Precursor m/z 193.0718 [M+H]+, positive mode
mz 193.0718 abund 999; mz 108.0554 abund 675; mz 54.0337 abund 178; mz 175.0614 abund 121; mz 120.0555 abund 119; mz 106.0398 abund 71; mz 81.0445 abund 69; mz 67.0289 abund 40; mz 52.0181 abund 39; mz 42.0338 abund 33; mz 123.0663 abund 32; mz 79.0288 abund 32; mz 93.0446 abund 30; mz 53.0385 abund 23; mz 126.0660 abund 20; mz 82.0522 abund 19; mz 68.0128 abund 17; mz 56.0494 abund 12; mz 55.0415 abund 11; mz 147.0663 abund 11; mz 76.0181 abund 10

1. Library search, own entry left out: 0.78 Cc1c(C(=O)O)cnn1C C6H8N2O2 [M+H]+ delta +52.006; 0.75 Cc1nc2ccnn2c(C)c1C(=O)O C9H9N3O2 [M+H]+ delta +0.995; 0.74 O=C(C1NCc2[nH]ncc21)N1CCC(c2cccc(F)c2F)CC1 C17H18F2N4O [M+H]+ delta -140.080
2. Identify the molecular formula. C8H8N4O2
3. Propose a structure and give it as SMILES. Cn1ccc(-n2cnc(C(=O)O)c2)n1
4. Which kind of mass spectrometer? Orbitrap ID-X, MSn scans merged into one pseudo-MS2
5. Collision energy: stepped or merged NCE 20/40/60
